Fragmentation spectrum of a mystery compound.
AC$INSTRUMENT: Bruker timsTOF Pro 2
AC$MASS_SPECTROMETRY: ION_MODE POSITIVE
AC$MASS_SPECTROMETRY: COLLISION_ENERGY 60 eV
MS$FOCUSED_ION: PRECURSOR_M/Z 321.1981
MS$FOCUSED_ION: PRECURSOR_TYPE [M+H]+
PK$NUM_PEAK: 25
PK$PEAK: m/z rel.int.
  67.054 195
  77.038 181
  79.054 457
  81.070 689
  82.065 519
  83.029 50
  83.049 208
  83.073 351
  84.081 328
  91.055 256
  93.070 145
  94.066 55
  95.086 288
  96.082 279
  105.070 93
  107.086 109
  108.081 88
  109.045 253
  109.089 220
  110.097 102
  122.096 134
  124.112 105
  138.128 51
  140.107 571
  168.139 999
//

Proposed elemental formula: C18H25FN2O2. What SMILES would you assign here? C(=O)(CN1CCC(C2CCOCC2)C1)NCc1ccccc1F.
